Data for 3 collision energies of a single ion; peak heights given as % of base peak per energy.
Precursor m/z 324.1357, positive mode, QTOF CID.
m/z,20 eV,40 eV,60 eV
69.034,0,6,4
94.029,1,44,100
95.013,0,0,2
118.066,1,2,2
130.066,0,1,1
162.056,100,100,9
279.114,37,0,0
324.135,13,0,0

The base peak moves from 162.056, C9H8NO2+, at the lowest energy to 94.029, C5H4NO+, at the highest.
Precursor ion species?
[M+H]+
Which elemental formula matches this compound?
C18H17N3O3
Give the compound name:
(2S)-1-{[2-(furan-2-yl)-5-methyl-1,3-oxazol-4-yl]methyl}-2,3-dihydro-1H-indole-2-carboxamide
Tentative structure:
Cc1oc(-c2ccco2)nc1CN1c2ccccc2CC1C(N)=O
